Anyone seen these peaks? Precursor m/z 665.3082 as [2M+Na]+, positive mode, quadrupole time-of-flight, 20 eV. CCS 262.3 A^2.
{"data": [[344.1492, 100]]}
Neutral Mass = 321.1590
Formula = C18H19N5O
Fragments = 344.1492 C18H19N5NaO+
